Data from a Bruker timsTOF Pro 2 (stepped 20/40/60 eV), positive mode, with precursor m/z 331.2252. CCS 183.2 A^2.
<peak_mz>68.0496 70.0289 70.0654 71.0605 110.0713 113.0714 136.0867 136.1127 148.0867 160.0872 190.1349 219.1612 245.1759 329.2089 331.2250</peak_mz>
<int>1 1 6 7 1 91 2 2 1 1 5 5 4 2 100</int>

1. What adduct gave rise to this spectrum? [M+H]+
2. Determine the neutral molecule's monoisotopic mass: 330.2168
3. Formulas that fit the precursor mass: C17H26N6O (+3.4 ppm), C19H32F2S (-4.1 ppm), C17H34N2S2 (+4.8 ppm), C22H28F2 (+6.1 ppm), C19H35ClS (+9.5 ppm); 17 CHNOPSFCl formulas within 10 ppm
4. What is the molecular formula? C17H26N6O
5. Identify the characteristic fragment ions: 70.0654 = pyrrolinium (proline/pyrrolidine immonium)
6. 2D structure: O=C1NCCN1CCN1CC(c2nc(C3CC3)n[nH]2)C(C2CC2)C1
